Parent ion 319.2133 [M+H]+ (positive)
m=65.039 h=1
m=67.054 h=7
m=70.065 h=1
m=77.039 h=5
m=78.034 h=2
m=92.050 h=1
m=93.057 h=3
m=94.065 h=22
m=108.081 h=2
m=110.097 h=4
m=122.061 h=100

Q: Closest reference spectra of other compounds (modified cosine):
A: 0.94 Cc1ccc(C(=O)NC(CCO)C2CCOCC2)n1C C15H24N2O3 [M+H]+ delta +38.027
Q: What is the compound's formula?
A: C17H26N4O2
Q: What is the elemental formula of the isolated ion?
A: C17H27N4O2+
Q: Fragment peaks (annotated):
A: 122.061 C7H8NO+, 94.065 C6H8N+, 67.054 C5H7+
Q: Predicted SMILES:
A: Cc1ccc(C(=O)N2CCC(N3CCCC3C(N)=O)CC2)n1C
Q: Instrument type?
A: Bruker timsTOF Pro 2
Q: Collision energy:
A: 60 eV
Q: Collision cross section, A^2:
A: 181.1
